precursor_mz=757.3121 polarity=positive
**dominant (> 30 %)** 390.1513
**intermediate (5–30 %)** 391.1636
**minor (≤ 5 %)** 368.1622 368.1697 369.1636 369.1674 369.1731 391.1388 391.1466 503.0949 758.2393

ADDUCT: [2M+Na]+
FORMULA: C17H20F3N5O
PRECURSOR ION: C34H40F6N10NaO2+
INSTRUMENT: Bruker timsTOF Pro 2
COLLISION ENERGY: 20 eV
CCS: 253.3
